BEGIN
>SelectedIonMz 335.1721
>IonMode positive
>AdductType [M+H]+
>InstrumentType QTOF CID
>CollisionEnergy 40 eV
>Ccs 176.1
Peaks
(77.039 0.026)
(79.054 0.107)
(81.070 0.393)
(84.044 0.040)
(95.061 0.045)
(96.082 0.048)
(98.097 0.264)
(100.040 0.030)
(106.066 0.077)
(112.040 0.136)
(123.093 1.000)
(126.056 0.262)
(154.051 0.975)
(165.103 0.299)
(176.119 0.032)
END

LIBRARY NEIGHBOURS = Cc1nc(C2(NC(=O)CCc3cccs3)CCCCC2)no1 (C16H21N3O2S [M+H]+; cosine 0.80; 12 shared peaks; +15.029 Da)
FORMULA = C16H22N4O4
FRAGMENTS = 165.103 C9H13N2O+; 154.051 C7H8NO3+; 123.093 C7H11N2+; 98.097 C6H12N+; 81.070 C6H9+
GROUPS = amide; imide
SMILES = Cc1nc(C2(NC(=O)CCN3C(=O)CCC3=O)CCCCC2)no1
